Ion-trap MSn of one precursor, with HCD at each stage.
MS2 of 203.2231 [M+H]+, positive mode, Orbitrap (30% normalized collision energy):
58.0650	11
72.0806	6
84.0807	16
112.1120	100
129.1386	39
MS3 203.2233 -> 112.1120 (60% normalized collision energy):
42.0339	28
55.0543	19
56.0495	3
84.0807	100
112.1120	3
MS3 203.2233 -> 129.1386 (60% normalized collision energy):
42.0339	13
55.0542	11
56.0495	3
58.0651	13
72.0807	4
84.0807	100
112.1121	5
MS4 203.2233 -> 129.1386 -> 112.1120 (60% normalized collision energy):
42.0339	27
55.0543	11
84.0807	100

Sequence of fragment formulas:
C10H27N4+ -(C3H13N3)-> C7H14N+
C10H27N4+ -(C3H10N2)-> C7H17N2+ -(H3N)-> C7H14N+
Question: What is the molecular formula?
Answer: C10H26N4
Question: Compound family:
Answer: Organonitrogen compounds / Amines
Question: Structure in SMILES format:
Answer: NCCCNCCCCNCCCN
Question: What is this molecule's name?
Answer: spermine
Question: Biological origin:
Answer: Vicia faba, Homo sapiens and others
